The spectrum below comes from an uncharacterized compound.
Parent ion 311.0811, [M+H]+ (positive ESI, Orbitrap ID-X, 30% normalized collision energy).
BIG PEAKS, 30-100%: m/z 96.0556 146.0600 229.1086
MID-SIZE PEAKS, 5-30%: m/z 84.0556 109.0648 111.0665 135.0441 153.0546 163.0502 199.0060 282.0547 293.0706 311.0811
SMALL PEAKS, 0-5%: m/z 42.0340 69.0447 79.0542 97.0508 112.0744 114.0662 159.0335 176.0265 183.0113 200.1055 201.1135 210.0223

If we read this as [M+H]+, the neutral should be 311.0811 - 1.0073 = 310.0738 Da.
Of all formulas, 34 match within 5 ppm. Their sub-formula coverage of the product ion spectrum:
C10H8F2N8O2 0.0 ppm, 79%
C12H14N4O4S +0.8 ppm, 100%
C12H12ClFN6O -2.2 ppm, 80%
m/z 159.0335 cannot arise from C12H12ClFN6O, but from C12H14N4O4S it is readily C4H7N4OS+.
Formula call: C12H14N4O4S | +0.8 ppm | RDBE 8
Going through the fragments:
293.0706 C12H13N4O3S+, loss of water (H2O)
199.0060 C8H7O4S+, loss of C4H8N4
135.0441 C8H7O2+, loss of C4H8N4O2S
111.0665 C4H7N4+, loss of C8H8O4S
109.0648 C7H9O+, loss of C5H6N4O3S
96.0556 C4H6N3+, loss of C8H9NO4S
84.0556 C3H6N3+, loss of C9H9NO4S
Which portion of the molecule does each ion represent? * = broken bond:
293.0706 *C(=O)c1ccc(S(=O)(=O)NCc2nncn2C)cc1C
199.0060 *S(=O)(=O)c1ccc(C(=O)O)c(C)c1
135.0441 *c1ccc(C(=O)O)c(C)c1
111.0665 *NCc1nncn1C
Identity: 2-methyl-4-{[(4-methyl-4H-1,2,4-triazol-3-yl)methyl]sulfamoyl}benzoic acid, C12H14N4O4S, structure Cc1cc(S(=O)(=O)NCc2nncn2C)ccc1C(=O)O.
